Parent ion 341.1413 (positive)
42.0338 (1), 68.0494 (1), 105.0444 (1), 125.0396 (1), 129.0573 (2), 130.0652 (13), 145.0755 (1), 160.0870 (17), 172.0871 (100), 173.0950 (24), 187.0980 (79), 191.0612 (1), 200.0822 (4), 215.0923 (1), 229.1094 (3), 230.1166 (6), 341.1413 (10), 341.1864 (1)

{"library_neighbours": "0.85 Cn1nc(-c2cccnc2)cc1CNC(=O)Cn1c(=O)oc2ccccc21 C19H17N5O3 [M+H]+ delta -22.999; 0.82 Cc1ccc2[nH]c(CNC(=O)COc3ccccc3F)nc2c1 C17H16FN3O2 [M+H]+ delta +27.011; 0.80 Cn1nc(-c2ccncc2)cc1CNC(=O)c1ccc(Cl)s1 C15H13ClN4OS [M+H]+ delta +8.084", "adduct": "[M+H]+", "candidate_formulas": "C11H17FN10S (-0.6 ppm), C12H25ClN4O3S (+1.3 ppm), C18H17FN4O2 (+1.4 ppm), C13H18ClFN8 (+3.9 ppm), C10H16N10O4 (-4.6 ppm); 29 CHNOPSFCl formulas within 5 ppm", "formula": "C18H17FN4O2", "groups": "amide; benzene ring; pyridine; pyrazole; aryl fluoride", "smiles": "c1ccc(F)c(OCC(=O)NCc2cc(-c3ccccn3)nn2C)c1", "instrument": "Orbitrap ID-X", "collision_energy": "45% (normalized)"}
